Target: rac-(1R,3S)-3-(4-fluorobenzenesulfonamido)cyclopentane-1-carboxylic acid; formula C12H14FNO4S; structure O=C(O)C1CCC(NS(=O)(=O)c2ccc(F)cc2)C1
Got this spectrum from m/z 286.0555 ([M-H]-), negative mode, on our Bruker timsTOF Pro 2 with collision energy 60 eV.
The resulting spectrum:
m/z: 61.971 63.963 77.966 78.974 79.982 90.036 95.031 110.042 111.025 174.004
Relative: 4.1 3.6 13.9 22.4 32.6 15.8 10.9 100.0 8.2 44.1
ion: [NOS-] [O2S-] [NO2S-] [HNO2S-] [H2NO2S-] - [C6H4F-] - - [C6H5FNO2S-]
